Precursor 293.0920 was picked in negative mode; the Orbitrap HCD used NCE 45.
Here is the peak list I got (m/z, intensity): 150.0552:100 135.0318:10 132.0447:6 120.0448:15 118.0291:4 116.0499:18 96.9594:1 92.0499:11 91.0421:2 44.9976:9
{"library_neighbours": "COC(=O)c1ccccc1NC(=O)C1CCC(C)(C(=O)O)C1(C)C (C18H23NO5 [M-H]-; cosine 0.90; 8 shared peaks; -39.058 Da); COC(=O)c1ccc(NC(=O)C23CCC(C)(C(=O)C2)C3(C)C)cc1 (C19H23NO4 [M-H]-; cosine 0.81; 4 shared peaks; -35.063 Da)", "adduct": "[M-H]-", "formula": "C17H14N2O3", "precursor_ion": "C17H13N2O3-", "class": "Benzene and substituted derivatives", "smiles": "COC(=O)c1ccccc1NC(=O)c1c[nH]c2ccccc12", "name": "Cephalandole B"}
